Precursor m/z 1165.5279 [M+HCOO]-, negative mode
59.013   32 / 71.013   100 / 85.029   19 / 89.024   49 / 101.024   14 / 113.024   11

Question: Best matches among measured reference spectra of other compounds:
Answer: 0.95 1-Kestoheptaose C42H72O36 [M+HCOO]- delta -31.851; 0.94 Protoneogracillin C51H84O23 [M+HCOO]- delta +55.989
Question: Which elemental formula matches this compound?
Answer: C53H84O25
Question: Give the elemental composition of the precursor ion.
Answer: C54H85O27-
Question: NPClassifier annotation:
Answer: Terpenoids; Triterpenoids
Question: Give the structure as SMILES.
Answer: CC1(C)CCC2(C(=O)OC3OC(COC4OC(CO)C(O)C(O)C4O)C(O)C(OC4OC(CO)C(O)C(O)C4O)C3O)C(O)CC3(C)C(=CCC4C5(C)CCC(OC6OCC(O)C(O)C6O)C(C)(C(=O)O)C5CCC43C)C2C1
Question: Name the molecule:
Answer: Saponarioside G
Question: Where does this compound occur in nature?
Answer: Saponaria officinalis
Question: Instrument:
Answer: Orbitrap ID-X
Question: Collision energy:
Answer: 60% (normalized)
